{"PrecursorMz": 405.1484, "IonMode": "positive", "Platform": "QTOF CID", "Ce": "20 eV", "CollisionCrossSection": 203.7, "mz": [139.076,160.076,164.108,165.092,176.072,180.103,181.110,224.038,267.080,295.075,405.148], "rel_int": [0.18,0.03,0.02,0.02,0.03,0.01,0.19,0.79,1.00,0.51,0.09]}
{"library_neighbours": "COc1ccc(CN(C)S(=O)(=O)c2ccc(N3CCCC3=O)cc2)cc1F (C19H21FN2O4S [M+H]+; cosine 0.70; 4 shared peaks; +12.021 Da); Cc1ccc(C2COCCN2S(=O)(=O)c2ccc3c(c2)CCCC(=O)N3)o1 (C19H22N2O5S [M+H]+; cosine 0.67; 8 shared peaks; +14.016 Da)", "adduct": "[M+H]+", "candidate_formulas": "C20H24N2O5S (+1.3 ppm), C12H27Cl2FN8S (-7.2 ppm), C9H21F5N6O6 (-7.8 ppm); 159 CHNOPSFCl formulas within 10 ppm", "formula": "C20H24N2O5S", "smiles": "CCc1ccc(C2COCCN2S(=O)(=O)c2ccc3c(c2)C(C)(C)C(=O)N3)o1"}
